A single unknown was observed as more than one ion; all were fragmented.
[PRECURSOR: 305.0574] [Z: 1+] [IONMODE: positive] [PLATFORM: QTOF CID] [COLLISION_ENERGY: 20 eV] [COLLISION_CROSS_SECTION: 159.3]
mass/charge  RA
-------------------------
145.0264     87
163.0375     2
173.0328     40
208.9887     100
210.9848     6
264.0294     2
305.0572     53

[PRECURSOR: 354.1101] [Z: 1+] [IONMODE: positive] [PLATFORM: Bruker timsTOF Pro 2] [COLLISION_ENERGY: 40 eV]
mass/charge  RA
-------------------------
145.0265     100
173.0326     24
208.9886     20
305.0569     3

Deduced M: 336.0763 from 305.0574 as [M+H-CH3OH]+, 336.0763 from 354.1101 as [M+NH4]+.
Composition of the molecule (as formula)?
C13H15F3N2O3S
Identify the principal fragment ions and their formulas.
from the [M+NH4]+ precursor, 208.9886 C7H4F3O2S+, 145.0265 C7H4F3+
Structure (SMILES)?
COCCN(CCC#N)S(=O)(=O)c1ccc(C(F)(F)F)cc1
